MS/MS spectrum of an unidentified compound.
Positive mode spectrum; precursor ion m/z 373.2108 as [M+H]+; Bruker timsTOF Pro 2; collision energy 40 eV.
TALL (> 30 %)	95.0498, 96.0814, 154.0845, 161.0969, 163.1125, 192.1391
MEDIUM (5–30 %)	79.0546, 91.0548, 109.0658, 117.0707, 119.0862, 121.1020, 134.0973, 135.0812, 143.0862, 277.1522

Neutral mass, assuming [M+H]+: 373.2108 - 1.0073 = 372.2035 Da.
Accurate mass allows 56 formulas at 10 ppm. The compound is C19H27F3N2O2 (+2.8 ppm, 6 rings plus double bonds).
Interpreting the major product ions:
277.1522 C13H20F3N2O+, loss of C6H8O
154.0845 C6H11F3N+, loss of C13H17NO2
96.0814 C6H10N+, loss of C13H18F3NO2
79.0546 C6H7+, loss of C13H21F3N2O2
These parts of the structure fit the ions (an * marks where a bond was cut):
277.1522 *CCCCCN(*)CC(=O)N1CCCC(C(F)(F)F)C1
154.0845 *N1CCCC(C(F)(F)F)C1
96.0814 *C1CCCCCN1*
Taken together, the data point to Cc1ccc(C2CCCCCN2CC(=O)N2CCCC(C(F)(F)F)C2)o1 (C19H27F3N2O2).
